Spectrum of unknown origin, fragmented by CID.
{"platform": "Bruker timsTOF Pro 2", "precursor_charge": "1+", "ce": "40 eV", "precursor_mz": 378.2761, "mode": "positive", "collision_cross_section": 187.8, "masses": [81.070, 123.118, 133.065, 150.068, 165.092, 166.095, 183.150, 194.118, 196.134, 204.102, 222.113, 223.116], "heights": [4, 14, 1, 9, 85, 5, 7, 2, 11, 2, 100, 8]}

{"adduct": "[M+H]+", "formula": "C21H35N3O3", "smiles": "COc1ccc(CCN(C)C(=O)NC2CC(C)(C)NC(C)(C)C2)cc1OC"}
